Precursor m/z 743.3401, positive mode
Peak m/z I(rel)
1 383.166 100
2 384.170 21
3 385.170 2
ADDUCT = [2M+Na]+
FORMULA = C19H22F2N4O
INSTRUMENT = Bruker timsTOF Pro 2
COLLISION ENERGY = 40 eV
CCS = 257.0
